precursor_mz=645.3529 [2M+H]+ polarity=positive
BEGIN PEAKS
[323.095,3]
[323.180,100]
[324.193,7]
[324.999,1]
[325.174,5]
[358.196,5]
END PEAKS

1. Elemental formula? C17H26N2O2S
2. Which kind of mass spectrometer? Bruker timsTOF Pro 2
3. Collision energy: 40 eV
4. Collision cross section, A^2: 256.0
